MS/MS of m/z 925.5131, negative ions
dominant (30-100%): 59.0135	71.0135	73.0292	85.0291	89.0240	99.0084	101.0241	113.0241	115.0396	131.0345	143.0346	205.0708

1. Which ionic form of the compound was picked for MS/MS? [M-H]-
2. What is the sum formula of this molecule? C48H78O17
3. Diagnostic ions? 113.0241 = hexuronic-acid or hexose ring fragment, 59.0135 = acetate or sugar cross-ring ion
4. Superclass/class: Lipids and lipid-like molecules > Prenol lipids > Terpene glycosides
5. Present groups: carboxylic acid; alcohol; glycoside
6. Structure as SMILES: CC1OC(OC2C(OC3C(OC4CCC5(C)C(CCC6(C)C5CC=C5C7CC(C)(C)CC(O)C7(C)CCC56C)C4(C)C)OC(C(=O)O)C(O)C3O)OC(CO)C(O)C2O)C(O)C(O)C1O
7. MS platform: Orbitrap ID-X
8. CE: NCE 45
